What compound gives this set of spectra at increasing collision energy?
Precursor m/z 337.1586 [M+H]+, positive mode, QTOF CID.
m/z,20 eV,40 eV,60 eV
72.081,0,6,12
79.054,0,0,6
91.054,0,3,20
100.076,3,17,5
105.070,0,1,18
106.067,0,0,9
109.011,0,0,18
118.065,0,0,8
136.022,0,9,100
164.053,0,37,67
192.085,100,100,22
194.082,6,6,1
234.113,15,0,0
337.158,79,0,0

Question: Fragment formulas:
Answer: 234.113 C13H16NO3+; 192.085 C11H14NS+; 164.053 C9H10NS+; 105.070 C8H9+; 100.076 C5H10NO+; 91.054 C7H7+; 72.081 C4H10N+
Question: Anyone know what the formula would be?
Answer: C17H24N2O3S
Question: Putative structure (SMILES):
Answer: CCCNC(=O)COC(=O)C(c1ccccc1)N1CCSCC1
Question: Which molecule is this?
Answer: (propylcarbamoyl)methyl 2-phenyl-2-(thiomorpholin-4-yl)acetate
